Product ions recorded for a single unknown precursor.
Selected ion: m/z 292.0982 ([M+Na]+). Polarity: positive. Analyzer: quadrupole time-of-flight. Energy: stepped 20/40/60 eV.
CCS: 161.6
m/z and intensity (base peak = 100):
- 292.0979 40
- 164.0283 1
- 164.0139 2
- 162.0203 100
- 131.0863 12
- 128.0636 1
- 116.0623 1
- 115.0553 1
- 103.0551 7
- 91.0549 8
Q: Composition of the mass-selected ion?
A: C13H19NNaO3S+
Q: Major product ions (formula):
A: 162.0203 C3H9NNaO3S+; 131.0863 C10H11+; 103.0551 C8H7+; 91.0549 C7H7+
Q: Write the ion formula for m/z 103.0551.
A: C8H7+
Q: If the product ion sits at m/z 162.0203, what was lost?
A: C10H10
Q: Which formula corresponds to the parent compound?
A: C13H19NO3S
Q: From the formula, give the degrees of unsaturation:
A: 5
Q: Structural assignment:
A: COCCS(=O)(=O)NC1(c2ccccc2)CCC1
Q: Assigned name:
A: 2-methoxy-N-(1-phenylcyclobutyl)ethane-1-sulfonamide
